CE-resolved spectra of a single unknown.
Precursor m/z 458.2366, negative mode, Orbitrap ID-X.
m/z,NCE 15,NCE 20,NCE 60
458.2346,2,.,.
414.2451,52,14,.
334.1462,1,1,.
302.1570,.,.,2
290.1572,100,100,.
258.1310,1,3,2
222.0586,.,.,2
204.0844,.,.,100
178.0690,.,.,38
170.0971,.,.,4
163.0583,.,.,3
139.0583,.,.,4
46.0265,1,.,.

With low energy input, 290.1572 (C17H24NOS-) is the prominent product ion; with high energy input, 204.0844 (C12H14NS-) is.
Which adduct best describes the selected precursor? [M-H]-. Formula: C26H37NO4S. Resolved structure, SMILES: COC1CCC(N(C(=O)C2CCC(C)CC2)c2cc(C3=CCCCC3)sc2C(=O)O)CC1.
